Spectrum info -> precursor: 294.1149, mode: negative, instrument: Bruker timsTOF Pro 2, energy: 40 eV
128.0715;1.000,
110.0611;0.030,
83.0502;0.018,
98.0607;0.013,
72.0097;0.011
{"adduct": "[M-H]-", "neutral_mass": "295.1220", "candidate_formulas": "C15H18FNO4 (+0.6 ppm), C10H22ClN5OS (-4.0 ppm), C16H19F2NS (+5.3 ppm); 27 CHNOPSFCl formulas within 10 ppm", "formula": "C15H18FNO4", "groups": "carboxylic acid, amide, benzene ring, aryl fluoride", "smiles": "O=C(NCC(C(=O)O)c1ccc(F)cc1)C1CCCCO1"}
